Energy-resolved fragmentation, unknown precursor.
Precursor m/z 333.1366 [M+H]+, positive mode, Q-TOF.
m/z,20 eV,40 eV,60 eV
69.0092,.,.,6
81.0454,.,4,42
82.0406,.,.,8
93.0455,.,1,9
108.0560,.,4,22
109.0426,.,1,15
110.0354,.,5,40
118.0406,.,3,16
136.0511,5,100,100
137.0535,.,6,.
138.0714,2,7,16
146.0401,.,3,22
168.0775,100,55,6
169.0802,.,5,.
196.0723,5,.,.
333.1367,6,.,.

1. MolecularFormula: C16H17FN4O3
2. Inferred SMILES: COCCn1ccc(NC(=O)C(=O)N2CCc3cccc(F)c32)n1
3. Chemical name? 2-(7-fluoro-2,3-dihydro-1H-indol-1-yl)-N-[1-(2-methoxyethyl)-1H-pyrazol-3-yl]-2-oxoacetamide
